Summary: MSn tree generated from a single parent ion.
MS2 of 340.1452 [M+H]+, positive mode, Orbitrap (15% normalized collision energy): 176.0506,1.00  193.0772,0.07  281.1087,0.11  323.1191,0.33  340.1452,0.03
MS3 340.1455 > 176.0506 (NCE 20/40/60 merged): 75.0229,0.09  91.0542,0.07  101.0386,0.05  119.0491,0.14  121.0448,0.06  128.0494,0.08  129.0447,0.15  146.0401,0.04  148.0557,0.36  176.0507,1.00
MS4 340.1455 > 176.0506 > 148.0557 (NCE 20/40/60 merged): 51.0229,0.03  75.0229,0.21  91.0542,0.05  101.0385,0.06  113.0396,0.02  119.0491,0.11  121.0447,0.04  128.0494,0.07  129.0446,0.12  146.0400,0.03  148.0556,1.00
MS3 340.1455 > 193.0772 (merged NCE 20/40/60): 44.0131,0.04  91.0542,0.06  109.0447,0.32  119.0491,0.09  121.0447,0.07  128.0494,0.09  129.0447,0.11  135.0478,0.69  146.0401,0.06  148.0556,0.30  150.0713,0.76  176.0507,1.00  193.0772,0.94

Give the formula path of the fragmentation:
C19H19FN3O2+ -(C9H12N2O)-> C10H7FNO+ -(CO)-> C9H7FN+
C19H19FN3O2+ -(C9H9NO)-> C10H10FN2O+
- Which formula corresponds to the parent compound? C19H18FN3O2
- Can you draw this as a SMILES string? c1ccc(C(CC(N)=O)NC(=O)c2cn(C)c3ccc(F)cc23)cc1
